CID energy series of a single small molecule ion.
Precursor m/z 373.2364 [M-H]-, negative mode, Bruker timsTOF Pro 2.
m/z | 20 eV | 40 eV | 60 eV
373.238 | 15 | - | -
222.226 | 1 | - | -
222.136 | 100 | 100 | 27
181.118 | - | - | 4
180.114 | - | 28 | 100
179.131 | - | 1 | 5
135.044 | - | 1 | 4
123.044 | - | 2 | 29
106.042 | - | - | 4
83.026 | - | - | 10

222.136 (C10H16N5O-) rules the low-energy spectrum, and 180.114 (C9H14N3O-) rules the high-energy one.
FRAGMENTS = 222.136 C10H16N5O-, 180.114 C9H14N3O-
FORMULA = C19H30N6O2
SMILES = CN(Cc1cc(=O)[nH]c(N)n1)C1CCN(C(=O)NCC2(C3CC3)CCC2)C1
